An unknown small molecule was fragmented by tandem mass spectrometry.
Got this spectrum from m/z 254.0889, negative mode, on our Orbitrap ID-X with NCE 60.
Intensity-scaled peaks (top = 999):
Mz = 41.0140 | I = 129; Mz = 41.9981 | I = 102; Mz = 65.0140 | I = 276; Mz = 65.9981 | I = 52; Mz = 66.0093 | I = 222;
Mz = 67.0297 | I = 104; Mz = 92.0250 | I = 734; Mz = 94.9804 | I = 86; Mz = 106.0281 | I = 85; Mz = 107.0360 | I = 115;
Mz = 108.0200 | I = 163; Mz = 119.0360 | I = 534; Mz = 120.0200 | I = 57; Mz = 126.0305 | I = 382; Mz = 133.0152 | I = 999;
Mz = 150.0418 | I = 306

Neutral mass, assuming [M-H]-: 254.0889 + 1.0073 = 255.0962 Da.
Candidates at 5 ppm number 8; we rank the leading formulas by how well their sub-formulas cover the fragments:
C9H13N5O4 -2.3 ppm, 98%
C10H14FN5S +3.1 ppm, 51%
C7H15F2N5OS -1.4 ppm, 20%
Anyone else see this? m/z 133.0152 fits C5HN4O- from C9H13N5O4 but nothing from C10H14FN5S.
Formula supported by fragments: C9H13N5O4, -2.3 ppm, RDBE 6.
The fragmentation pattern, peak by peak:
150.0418 C5H4N5O-, loss of C4H8O3
133.0152 C5HN4O-, loss of C4H11NO3
119.0360 C5H3N4-, loss of C4H9NO4
107.0360 C4H3N4-, loss of C5H9NO4
41.9981 CNO-, loss of C8H12N4O3; cyanate
Answer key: Ganciclovir (C9H13N5O4); SMILES Nc1nc(=O)c2ncn(COC(CO)CO)c2[nH]1
